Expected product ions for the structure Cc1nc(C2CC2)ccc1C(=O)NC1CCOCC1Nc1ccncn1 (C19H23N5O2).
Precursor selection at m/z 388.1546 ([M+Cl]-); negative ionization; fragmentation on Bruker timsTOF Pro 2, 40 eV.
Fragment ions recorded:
strong (above 30% of base peak): m/z 352.178 [C19H22N5O2-]
medium (5-30%): m/z 94.041 [C4H4N3-], 132.082 [C9H10N-], 219.089 [C10H11N4O2-]
weak (below 5%): m/z 175.087 [C10H11N2O-]
CCS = 198.9
